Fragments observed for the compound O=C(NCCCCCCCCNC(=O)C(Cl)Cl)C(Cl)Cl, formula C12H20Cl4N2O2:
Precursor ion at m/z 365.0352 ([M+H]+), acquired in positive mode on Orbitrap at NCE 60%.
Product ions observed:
55.0541  22, 63.9946  24,
69.0696  100, 127.9663  32,
139.9663  18
